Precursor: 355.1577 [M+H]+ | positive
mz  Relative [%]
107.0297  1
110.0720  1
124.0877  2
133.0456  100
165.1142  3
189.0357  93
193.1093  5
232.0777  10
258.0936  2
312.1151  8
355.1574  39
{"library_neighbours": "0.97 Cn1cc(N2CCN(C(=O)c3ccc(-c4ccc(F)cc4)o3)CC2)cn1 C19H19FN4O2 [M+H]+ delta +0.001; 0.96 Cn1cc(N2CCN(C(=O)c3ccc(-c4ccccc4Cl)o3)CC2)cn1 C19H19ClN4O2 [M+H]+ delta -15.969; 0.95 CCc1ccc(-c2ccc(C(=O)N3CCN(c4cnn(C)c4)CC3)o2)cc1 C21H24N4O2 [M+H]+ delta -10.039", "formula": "C19H19FN4O2", "fragments": "232.0777 C13H11FNO2+; 189.0357 C11H6FO2+; 133.0456 C9H6F+", "smiles": "Cn1cc(N2CCN(C(=O)c3ccc(-c4ccccc4F)o3)CC2)cn1", "name": "1-[5-(2-fluorophenyl)furan-2-carbonyl]-4-(1-methyl-1H-pyrazol-4-yl)piperazine", "instrument": "Bruker timsTOF Pro 2", "collision_energy": "stepped 20/40/60 eV", "ccs": "188.7"}
